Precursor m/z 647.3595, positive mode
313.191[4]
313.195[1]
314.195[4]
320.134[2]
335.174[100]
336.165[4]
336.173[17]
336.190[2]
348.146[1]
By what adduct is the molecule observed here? [2M+Na]+
Neutral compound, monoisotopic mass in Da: 312.1838
Which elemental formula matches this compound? C19H24N2O2
Unsaturation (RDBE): 9
Instrument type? Bruker timsTOF Pro 2
Energy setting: 20 eV
CCS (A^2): 253.6
